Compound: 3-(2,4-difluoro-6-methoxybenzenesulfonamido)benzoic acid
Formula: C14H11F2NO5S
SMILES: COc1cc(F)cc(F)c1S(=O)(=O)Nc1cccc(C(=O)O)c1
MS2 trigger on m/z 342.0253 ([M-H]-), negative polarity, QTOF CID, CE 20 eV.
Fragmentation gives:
	342.0254, 100
	322.0192, 39
	199.0439, 38
	263.0058, 28
	184.0571, 14
	278.0290, 11
	230.0629, 6
	214.0671, 5
	274.0515, 5
	243.0340, 5
	215.0391, 3
	176.0502, 2
